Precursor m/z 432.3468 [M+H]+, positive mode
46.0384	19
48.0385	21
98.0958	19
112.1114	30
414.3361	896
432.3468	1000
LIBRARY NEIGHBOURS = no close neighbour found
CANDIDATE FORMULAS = C27H45NO3 (-1.0 ppm), C22H46ClN5O (+1.0 ppm), C20H45N7OS (-2.6 ppm), C24H46FNO4 (-3.6 ppm); 8 CHNOPSFCl formulas within 5 ppm
FORMULA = C27H45NO3
NEUTRAL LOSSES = H2O (water) to 414.3361
CLASS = Steroids and steroid derivatives / Steroidal alkaloids
GROUPS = alcohol, tertiary amine, piperidine
NAME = Isoverticine
SMILES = CC1CCC2N(C1)CC1C3CC4C(CC(O)C5CC(O)CCC54C)C3CCC1C2(C)O
MAIN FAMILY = Liliaceae
INSTRUMENT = Orbitrap ID-X
COLLISION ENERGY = NCE 20/60 merged
